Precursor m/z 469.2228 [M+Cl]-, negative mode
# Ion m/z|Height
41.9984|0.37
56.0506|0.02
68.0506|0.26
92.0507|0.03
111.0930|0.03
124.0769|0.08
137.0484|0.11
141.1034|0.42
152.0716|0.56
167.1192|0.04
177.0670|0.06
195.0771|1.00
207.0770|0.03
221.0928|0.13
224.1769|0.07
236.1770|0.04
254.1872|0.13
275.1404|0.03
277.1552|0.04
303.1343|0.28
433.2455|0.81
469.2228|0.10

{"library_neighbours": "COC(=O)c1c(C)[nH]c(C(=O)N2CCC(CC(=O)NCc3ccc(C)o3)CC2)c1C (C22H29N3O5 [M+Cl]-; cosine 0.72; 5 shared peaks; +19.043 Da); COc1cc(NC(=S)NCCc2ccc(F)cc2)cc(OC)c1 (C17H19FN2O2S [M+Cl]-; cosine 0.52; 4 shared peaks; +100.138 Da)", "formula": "C22H34N4O5", "diagnostic_ions": "41.9984 = cyanate", "rdbe": "8", "smiles": "[nH]1c(C)c(C(=O)OC)c(C)c1C(=O)N1CCC(CC(=O)NCCN2CCOCC2)CC1", "instrument": "Orbitrap ID-X, MSn scans merged into one pseudo-MS2", "collision_energy": "stepped or merged NCE 20/30/40/60"}
